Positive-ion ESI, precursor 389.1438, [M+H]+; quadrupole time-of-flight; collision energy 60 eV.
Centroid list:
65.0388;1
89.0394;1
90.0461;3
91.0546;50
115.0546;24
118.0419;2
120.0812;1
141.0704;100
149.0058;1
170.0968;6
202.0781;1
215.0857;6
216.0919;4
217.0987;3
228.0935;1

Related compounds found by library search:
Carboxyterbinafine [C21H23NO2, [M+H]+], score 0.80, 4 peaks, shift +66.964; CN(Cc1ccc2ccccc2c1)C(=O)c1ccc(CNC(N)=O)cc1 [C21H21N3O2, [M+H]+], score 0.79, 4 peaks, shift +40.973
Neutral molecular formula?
C22H20N4OS
Give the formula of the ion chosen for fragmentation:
C22H21N4OS+
Any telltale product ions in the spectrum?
91.0546 = benzyl/tropylium
Structure, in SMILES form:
CN(Cc1ccc2ccccc2c1)C(=O)c1ccc(CSc2nnc[nH]2)cc1
Best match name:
N-methyl-N-[(naphthalen-2-yl)methyl]-4-[(4H-1,2,4-triazol-3-ylsulfanyl)methyl]benzamide
